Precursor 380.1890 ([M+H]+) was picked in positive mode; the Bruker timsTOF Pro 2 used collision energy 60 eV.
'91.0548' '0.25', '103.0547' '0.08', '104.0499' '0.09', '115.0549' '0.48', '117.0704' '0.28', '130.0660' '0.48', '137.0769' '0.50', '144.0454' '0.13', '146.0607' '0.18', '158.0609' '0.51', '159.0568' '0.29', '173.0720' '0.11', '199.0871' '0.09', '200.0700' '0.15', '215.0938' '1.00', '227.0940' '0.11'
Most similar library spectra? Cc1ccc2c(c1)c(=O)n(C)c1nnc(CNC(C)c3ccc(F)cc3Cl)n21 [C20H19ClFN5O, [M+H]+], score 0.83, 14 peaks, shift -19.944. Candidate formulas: C18H23F2N5O2 (-0.7 ppm), C21H22FN5O (+2.3 ppm), C21H25N5S (-3.5 ppm), C12H28ClF2N5O4 (+5.1 ppm), C13H29ClF3N5S (+8.7 ppm); 61 CHNOPSFCl formulas within 10 ppm. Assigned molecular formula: C21H22FN5O. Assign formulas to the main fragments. 215.0938 C11H11N4O+; 137.0769 C9H10F+; 117.0704 C9H9+. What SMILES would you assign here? Cn1c(=O)c2cc(C)ccc2n2c(CNC(C)c3ccc(C)c(F)c3)nnc12.
